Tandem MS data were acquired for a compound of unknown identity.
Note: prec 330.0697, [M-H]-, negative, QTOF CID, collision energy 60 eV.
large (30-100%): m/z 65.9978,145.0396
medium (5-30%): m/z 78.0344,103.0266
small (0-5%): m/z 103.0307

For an [M-H]- ion, the uncharged species has mass 330.0697 + 1.0073 = 331.0770 Da.
10 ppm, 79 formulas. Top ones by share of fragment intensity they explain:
C16H11F2N3O3 +0.4 ppm, 100%
C10H13N5O8 +1.7 ppm, 100%
C11H9N9O4 -2.3 ppm, 100%
Tie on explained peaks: C16H11F2N3O3 vs C10H13N5O8. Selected C16H11F2N3O3 at +0.4 ppm, RDBE 12.
Breaking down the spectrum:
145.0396 C8H5N2O-, loss of C8H5F2NO2
78.0344 C5H4N-, loss of C11H6F2N2O3
65.9978 C3NO-, loss of C13H10F2N2O2
Here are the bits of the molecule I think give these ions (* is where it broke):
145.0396 *c1cc(-c2ccncc2)on1
78.0344 *c1ccncc1
65.9978 *c1cc(*)on1
Top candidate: N-(3,5-difluoro-4-methoxyphenyl)-5-(pyridin-4-yl)-1,2-oxazole-3-carboxamide, C16H11F2N3O3, SMILES c1(NC(=O)c2cc(-c3ccncc3)on2)cc(F)c(OC)c(F)c1
